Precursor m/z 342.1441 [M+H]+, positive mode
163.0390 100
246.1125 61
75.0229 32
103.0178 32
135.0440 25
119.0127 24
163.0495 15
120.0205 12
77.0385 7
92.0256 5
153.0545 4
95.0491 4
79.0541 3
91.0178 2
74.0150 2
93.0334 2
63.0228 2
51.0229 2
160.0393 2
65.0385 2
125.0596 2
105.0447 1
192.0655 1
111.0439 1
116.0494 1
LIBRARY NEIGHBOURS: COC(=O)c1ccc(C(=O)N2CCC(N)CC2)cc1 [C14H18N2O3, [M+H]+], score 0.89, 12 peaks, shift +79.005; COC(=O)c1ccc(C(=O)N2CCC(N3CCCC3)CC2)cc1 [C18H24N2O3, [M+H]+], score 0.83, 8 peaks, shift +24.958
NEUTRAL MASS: 341.1376
CANDIDATE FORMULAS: C18H19N3O4 (-2.1 ppm), C12H28N3O2PS2 (+2.3 ppm), C9H21FN7O4P (-2.5 ppm); 28 CHNOPSFCl formulas within 5 ppm
FORMULA: C18H19N3O4
FRAGMENTS: 246.1125 C14H16NO3+; 163.0495 C8H7N2O2+; 163.0390 C9H7O3+; 135.0440 C8H7O2+; 120.0205 C7H4O2+; 119.0127 C7H3O2+; 103.0178 C7H3O+; 75.0229 C6H3+
SMILES: COC(=O)c1ccc(C(=O)N2CCCC(Oc3ncccn3)C2)cc1
INSTRUMENT: Orbitrap ID-X, MSn scans merged into one pseudo-MS2
COLLISION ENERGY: NCE 15/20/40/60 merged
